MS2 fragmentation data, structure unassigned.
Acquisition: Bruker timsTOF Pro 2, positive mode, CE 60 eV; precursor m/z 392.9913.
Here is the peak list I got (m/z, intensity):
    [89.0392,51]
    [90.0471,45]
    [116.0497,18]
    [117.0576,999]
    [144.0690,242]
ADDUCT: [M+H]+
FORMULA: C16H13BrN2O3S
SMILES: COc1cc(S(=O)(=O)Nc2cnc3ccccc3c2)ccc1Br
